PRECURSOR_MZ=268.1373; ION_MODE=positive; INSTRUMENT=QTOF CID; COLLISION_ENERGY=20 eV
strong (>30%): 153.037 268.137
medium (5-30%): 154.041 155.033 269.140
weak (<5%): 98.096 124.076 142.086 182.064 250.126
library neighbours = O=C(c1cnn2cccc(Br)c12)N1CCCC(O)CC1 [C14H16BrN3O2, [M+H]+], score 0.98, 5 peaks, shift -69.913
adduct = [M+H]+
neutral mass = 267.1293
formula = C14H21NO2S
smiles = CCc1sc(C(=O)N2CCC(O)CC2C)cc1C
